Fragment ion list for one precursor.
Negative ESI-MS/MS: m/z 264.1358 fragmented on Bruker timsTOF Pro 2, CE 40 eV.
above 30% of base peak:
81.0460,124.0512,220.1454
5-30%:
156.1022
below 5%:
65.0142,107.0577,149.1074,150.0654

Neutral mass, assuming [M-H]-: 264.1358 + 1.0073 = 265.1431 Da.
10 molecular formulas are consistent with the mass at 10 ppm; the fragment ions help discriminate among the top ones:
C13H19N3O3 +1.6 ppm, 100%
C10H20FN3O4 -2.7 ppm, 58%
C11H24NO4P -4.6 ppm, 96%
C7H20N7O2P +5.5 ppm, 100%
C11H16FN7 -7.7 ppm, 42%
Tied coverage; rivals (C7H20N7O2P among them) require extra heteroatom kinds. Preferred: C13H19N3O3, +1.6 ppm, RDBE 6.
Peak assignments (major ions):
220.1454 C12H18N3O-, loss of carbon dioxide (CO2)
156.1022 C8H14NO2-, loss of C5H4N2O
150.0654 C7H8N3O-, loss of C6H10O2
124.0512 C5H6N3O-, loss of C8H12O2
81.0460 C4H5N2-, loss of C9H13NO3
65.0142 C3HN2-, loss of C10H17NO3
Explained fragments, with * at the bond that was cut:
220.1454 *C1(C(C)C)CCN(C(=O)c2cc(C)[nH]n2)C1
156.1022 *N1CCC(C(=O)O)(C(C)C)C1
124.0512 *N(*)C(=O)c1cc(C)[nH]n1
81.0460 *c1cc(C)[nH]n1
Name: 1-(5-methyl-1H-pyrazole-3-carbonyl)-3-(propan-2-yl)pyrrolidine-3-carboxylic acid; Formula: C13H19N3O3; SMILES: c1(C)cc(C(=O)N2CCC(C(=O)O)(C(C)C)C2)n[nH]1
